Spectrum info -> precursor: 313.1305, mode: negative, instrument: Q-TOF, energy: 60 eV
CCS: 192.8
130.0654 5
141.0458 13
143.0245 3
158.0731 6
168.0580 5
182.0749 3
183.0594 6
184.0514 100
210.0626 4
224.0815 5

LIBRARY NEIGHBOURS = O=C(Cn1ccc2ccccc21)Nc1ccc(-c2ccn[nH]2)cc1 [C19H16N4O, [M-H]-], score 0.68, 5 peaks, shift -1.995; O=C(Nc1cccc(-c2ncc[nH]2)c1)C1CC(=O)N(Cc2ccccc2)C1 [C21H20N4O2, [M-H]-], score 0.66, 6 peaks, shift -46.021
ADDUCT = [M-H]-
FORMULA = C16H18N4O3
GROUPS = amide, methoxy, carbamate, benzene ring, pyrrolidine, pyrazole
SMILES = COC(=O)N1CCCC1C(=O)Nc1ccc(-c2cc[nH]n2)cc1
NAME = methyl 2-{[4-(1H-pyrazol-3-yl)phenyl]carbamoyl}pyrrolidine-1-carboxylate
